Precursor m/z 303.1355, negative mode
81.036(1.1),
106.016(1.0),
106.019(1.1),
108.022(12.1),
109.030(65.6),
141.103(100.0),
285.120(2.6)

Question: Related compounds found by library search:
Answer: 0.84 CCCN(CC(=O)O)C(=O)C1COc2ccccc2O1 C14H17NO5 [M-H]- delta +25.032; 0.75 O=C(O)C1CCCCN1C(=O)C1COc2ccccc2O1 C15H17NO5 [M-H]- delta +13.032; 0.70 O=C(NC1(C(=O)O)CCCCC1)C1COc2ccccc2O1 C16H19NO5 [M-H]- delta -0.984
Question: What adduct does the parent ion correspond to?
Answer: [M-H]-
Question: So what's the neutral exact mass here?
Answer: 304.1423
Question: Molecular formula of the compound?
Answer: C16H20N2O4
Question: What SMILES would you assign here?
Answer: NC(=O)CN(C(=O)C1COc2ccccc2O1)C1CCCC1
Question: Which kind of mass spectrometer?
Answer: Bruker timsTOF Pro 2
Question: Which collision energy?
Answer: 20/40/60 eV combined
Question: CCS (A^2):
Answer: 170.9
